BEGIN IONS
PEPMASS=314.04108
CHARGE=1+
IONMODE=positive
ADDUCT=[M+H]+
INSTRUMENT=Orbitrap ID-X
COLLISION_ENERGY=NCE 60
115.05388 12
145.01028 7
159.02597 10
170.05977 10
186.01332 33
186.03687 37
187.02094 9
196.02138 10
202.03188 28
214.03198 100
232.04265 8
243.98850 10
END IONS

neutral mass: 313.0344
candidate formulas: C13H13FNO3PS (+0.1 ppm), C7H12F4NO6P (-0.1 ppm), C15H11N3OS2 (-1.8 ppm), C9H14Cl2FN5S (+2.2 ppm); 39 CHNOPSFCl formulas within 5 ppm
formula: C15H11N3OS2
precursor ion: C15H12N3OS2+
fragments: 243.98850 C12H6NOS2+
groups: thioether; benzene ring; thiophene; pyrimidine
smiles: c1cccc(-c2csc3nc4n(c(=O)c23)N=C(C)CS4)c1
